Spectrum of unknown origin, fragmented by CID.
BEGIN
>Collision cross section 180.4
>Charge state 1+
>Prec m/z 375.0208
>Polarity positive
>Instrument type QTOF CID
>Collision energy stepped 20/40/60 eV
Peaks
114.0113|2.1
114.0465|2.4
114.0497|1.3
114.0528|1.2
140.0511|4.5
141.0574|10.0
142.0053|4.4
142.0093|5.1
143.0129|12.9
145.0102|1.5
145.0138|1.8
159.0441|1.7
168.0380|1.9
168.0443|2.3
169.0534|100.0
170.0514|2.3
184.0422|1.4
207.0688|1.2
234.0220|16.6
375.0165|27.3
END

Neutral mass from [M+H]+: 375.0208 - 1.0073 = 374.0135 Da.
Accurate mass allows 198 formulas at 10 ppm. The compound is C17H11ClN2O4S (+1.9 ppm, 13 rings plus double bonds).
Main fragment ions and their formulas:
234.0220 C11H8NO3S+, loss of C6H4ClNO
142.0053 C6H5ClNO+, loss of C11H7NO3S
141.0574 C10H7N+, loss of C7H5ClNO4S
140.0511 C10H6N+, loss of C7H6ClNO4S
Everything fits O=C1Nc2ccc(S(=O)(=O)Nc3cc(Cl)ccc3O)c3cccc1c23, a C17H11ClN2O4S molecule.
